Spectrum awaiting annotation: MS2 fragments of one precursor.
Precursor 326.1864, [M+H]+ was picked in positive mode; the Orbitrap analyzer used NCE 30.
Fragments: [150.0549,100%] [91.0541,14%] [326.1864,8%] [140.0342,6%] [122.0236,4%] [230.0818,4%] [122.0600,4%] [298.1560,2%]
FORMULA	C19H23N3O2
NAME	(4-benzylpiperazin-1-yl)-(2-ethoxypyridin-3-yl)methanone
SMILES	CCOc1ncccc1C(=O)N1CCN(Cc2ccccc2)CC1
